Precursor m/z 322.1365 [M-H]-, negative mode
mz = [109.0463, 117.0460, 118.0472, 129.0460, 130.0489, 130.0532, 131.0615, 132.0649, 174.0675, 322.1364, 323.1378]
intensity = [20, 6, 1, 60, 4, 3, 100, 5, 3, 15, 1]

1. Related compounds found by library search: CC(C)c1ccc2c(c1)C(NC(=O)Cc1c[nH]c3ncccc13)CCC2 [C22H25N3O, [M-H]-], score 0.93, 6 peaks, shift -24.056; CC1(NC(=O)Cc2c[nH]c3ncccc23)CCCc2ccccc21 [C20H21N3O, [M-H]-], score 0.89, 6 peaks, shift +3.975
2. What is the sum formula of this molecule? C19H18FN3O
3. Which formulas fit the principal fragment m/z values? 174.0675 C9H8N3O-; 131.0615 C8H7N2-; 129.0460 C8H5N2-; 117.0460 C7H5N2-; 109.0463 C7H6F-
4. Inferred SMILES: O=C(Cc1c[nH]c2ncccc12)NC1CCCc2ccc(F)cc21
5. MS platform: Bruker timsTOF Pro 2
6. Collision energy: 40 eV
7. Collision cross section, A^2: 176.4
